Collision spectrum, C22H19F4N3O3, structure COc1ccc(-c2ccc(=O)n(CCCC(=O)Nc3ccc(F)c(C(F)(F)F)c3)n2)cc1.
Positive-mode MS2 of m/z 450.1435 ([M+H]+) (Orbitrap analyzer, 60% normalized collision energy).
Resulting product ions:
30-100%	203.0811 [C11H11N2O2+] / 215.0812 [C12H11N2O2+] / 243.1124 [C14H15N2O2+]
5-30%	69.0331 [C4H5O+] / 178.0270 [C7H4F4N+] / 187.0732 / 187.0867 [C11H11N2O+] / 200.0575 [C11H8N2O2+] / 206.0221 [C8H4F4NO+] / 248.0689 [C11H10F4NO+]
0-5%	172.0626 [C10H8N2O+] / 188.0703
